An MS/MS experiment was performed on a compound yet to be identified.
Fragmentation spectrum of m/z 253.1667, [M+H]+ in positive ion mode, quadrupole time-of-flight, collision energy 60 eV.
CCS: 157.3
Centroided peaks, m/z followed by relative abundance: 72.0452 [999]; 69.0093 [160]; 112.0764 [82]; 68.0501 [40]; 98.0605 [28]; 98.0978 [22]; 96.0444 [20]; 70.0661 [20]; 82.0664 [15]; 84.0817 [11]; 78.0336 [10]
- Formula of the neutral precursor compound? C12H20N4O2
- Inferred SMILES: CC(C)c1noc(N2CCC(C(=O)N(C)C)C2)n1
